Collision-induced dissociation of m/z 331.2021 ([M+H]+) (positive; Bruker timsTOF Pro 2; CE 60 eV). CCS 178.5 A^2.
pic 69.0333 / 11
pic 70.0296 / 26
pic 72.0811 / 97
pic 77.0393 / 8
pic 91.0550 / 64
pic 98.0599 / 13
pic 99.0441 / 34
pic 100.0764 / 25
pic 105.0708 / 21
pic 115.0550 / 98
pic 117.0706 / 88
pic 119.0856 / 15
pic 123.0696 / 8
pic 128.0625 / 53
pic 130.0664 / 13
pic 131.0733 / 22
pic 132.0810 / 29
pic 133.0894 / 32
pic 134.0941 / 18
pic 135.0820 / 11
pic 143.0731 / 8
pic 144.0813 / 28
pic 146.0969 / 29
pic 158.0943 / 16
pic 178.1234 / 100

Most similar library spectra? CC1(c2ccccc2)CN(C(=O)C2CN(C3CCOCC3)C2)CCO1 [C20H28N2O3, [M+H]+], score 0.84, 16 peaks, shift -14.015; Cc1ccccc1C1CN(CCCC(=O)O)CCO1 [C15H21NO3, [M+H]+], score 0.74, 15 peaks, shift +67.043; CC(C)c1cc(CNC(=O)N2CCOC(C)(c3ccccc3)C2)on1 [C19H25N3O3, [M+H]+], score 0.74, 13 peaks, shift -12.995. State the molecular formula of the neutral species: C19H26N2O3. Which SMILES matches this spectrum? CC1(c2ccccc2)CN(C(=O)C2CN(C3CCOC3)C2)CCO1.
